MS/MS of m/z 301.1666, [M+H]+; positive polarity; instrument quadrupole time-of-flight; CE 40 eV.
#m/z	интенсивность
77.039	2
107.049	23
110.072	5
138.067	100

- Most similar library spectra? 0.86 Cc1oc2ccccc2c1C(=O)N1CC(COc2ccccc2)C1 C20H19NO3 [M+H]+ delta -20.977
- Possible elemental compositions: C8H22ClFN8O (+1.4 ppm), C16H20N4O2 (+2.3 ppm), C14H25N2O3P (-3.2 ppm), C16H28OS2 (+3.9 ppm), C9H17FN10O (+7.5 ppm); 25 CHNOPSFCl formulas within 10 ppm
- From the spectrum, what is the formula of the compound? C16H20N4O2
- Which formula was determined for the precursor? C16H21N4O2+
- Annotate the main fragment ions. 138.067 C6H8N3O+; 110.072 C5H8N3+; 107.049 C7H7O+
- Name: 1-cyclopropyl-3-(1,3-dimethyl-1H-pyrazol-5-yl)-1-[(3-hydroxyphenyl)methyl]urea
- Which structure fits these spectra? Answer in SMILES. c1(C)cc(NC(=O)N(Cc2cccc(O)c2)C2CC2)n(C)n1
